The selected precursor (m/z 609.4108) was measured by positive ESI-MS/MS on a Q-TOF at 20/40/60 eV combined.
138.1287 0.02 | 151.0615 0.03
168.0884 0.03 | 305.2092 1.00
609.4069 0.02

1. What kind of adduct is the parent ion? [2M+H]+
2. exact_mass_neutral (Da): 304.2012
3. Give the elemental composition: C15H24N6O
4. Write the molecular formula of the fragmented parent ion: C30H49N12O2+
5. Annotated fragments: 305.2092 C15H25N6O+; 168.0884 C6H10N5O+
6. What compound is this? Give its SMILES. CC1CC2(CCNCC2)CN1C(=O)c1nc2n(n1)CCCN2
